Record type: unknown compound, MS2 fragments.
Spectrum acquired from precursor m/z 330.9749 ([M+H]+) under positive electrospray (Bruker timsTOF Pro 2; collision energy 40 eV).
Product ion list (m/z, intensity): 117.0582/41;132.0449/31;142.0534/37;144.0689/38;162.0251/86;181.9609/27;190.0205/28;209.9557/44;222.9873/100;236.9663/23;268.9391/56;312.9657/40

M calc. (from [M+H]+): 330.9749 - 1.0073 = 329.9676 Da
Allowing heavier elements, C11H11BrN2O3S fits at +0.8 ppm (RDBE 7).
Peak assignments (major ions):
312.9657 C11H10BrN2O2S+, loss of water (H2O)
268.9391 C9H6BrN2OS+, loss of C2H6O2
222.9873 C9H8BrN2+, loss of C2H4O3S
162.0251 C8H6N2S+, loss of C3H6BrO3
144.0689 C9H8N2+, loss of C2H4BrO3S
Conclusion: 2-{[1-(4-bromophenyl)-1H-imidazol-2-yl]sulfonyl}ethan-1-ol, C11H11BrN2O3S, O=S(=O)(CCO)c1nccn1-c1ccc(Br)cc1.
Similar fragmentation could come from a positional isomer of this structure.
